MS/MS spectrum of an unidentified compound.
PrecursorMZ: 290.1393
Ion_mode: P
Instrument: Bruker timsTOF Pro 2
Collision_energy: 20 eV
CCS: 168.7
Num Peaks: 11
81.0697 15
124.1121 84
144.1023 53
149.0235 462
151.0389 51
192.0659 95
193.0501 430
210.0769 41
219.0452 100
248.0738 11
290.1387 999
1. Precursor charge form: [M+H]+
2. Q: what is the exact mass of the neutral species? 289.1314
3. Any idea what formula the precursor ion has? C16H20NO4+
4. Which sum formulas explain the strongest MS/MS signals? 193.0501 C10H9O4+; 192.0659 C10H10NO3+; 149.0235 C8H5O3+
5. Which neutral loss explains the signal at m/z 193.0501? C6H11N
6. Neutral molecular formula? C16H19NO4
7. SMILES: O=C(O)c1cccc(C(=O)N2CCOC3CCCCC32)c1
